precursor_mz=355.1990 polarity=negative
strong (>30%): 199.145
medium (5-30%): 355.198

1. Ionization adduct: [M+HCOO]-
2. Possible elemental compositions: C15H26N4O3 (+1.0 ppm), C12H27FN4O4 (-2.7 ppm), C10H27ClN8O (+3.7 ppm), C13H23FN8 (-7.0 ppm), C12H30N4O3S (-9.9 ppm); 15 CHNOPSFCl formulas within 10 ppm
3. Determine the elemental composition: C15H26N4O3
4. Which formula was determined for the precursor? C16H27N4O5-
5. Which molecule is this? 1-(2-cyclohexyl-1-hydroxypropan-2-yl)-3-[2-(3-methyl-1,2,4-oxadiazol-5-yl)ethyl]urea
6. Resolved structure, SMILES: Cc1noc(CCNC(=O)NC(C)(CO)C2CCCCC2)n1
7. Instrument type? Bruker timsTOF Pro 2
8. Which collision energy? 20 eV
9. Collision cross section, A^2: 190.9
